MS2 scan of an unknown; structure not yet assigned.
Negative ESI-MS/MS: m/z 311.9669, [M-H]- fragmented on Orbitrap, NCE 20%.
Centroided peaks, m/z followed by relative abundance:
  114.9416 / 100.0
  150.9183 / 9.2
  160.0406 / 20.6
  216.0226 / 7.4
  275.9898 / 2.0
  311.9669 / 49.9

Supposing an [M-H]- ion, M works out to 311.9669 + 1.0073 = 312.9742 Da.
Even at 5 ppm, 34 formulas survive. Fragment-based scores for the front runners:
C10H10Cl2FNO3S -0.2 ppm, 93%
C9H10ClFNO4PS +0.3 ppm, 95%
C13H9Cl2NO2S +3.4 ppm, 100%
C12H9ClNO3PS +4.0 ppm, 100%
Parsimony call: C13H9Cl2NO2S (+3.4 ppm, RDBE 9) beats C12H9ClNO3PS, which covers the fragments equally but needs more heteroatom kinds.
Peak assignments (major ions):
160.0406 C9H6NO2-, loss of C4H2Cl2S
150.9183 C4HCl2S-, loss of C9H7NO2
114.9416 C4ClS-, loss of C9H8ClNO2
Spectrum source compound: c1(C(C)=O)ccc(NC(=O)c2cc(Cl)sc2Cl)cc1, C13H9Cl2NO2S.
Other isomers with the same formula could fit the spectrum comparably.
